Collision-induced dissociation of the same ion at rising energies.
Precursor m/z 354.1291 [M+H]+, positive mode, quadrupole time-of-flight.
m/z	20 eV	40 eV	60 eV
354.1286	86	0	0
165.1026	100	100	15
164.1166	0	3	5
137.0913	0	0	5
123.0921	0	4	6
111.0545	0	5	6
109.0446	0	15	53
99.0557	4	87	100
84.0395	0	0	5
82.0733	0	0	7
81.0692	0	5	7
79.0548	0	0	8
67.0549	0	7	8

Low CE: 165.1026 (C9H13N2O+) most intense. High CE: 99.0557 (C4H7N2O+) most intense.
Question: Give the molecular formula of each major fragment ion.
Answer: 165.1026 C9H13N2O+; 109.0446 C7H6F+; 99.0557 C4H7N2O+
Question: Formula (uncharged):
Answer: C16H20FN3O3S
Question: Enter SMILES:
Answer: Cc1nnc(CC2CCC(NS(=O)(=O)c3cc(F)ccc3C)C2)o1
